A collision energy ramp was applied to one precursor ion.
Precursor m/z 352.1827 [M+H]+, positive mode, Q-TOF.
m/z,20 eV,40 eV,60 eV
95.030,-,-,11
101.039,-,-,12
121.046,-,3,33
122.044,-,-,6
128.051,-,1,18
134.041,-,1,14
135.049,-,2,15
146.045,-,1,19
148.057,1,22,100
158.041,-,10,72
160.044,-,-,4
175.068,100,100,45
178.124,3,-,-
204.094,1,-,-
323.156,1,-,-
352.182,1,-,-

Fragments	175.068 C10H8FN2+; 158.041 C10H5FN+; 95.030 C6H4F+
Formula	C21H22FN3O
Smiles	Fc1ccc(-c2n[nH]cc2CNCC2CCOC2c2ccccc2)cc1
